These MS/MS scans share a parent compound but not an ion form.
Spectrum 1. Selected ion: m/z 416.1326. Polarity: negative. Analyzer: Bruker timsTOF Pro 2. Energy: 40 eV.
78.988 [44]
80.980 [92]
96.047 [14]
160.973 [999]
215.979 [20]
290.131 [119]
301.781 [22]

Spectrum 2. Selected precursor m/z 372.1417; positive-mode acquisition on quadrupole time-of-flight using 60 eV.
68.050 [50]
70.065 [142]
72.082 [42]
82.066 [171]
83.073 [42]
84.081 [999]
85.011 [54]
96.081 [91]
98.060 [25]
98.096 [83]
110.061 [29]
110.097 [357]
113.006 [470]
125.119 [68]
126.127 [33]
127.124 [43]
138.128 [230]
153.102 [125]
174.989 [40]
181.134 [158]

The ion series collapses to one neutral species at 371.1344 from 416.1326 as [M+HCOO]-, 371.1344 from 372.1417 as [M+H]+.
formula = C16H25N3O3S2
fragments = from the [M+H]+ precursor, 181.134 C10H17N2O+, 138.128 C9H16N+, 110.097 C7H12N+, 84.081 C5H10N+, 82.066 C5H8N+
smiles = C1CCCN1C1CCN(C(=O)NCc2ccc(S(C)(=O)=O)s2)C1C
